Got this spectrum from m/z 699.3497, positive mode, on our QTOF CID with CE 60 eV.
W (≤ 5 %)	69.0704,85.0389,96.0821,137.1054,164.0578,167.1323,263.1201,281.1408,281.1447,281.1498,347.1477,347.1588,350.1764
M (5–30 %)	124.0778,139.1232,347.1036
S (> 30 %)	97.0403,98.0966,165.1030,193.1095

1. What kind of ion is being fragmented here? [2M+H]+
2. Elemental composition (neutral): C17H21F2N5O
3. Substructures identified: urea; benzene ring; piperidine; aryl fluoride
4. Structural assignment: c1cc(F)c(F)cc1CCNC(=O)N1CCC(Cn2ccnn2)CC1
